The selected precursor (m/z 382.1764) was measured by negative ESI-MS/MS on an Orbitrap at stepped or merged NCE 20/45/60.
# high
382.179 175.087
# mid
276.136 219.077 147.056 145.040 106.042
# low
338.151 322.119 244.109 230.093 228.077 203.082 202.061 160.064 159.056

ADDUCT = [M-H]-
FORMULA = C21H25N3O4
SMILES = COc1ccccc1CN(CCO)C(=O)c1ccc2c(c1)NC(=O)C(C)N2C
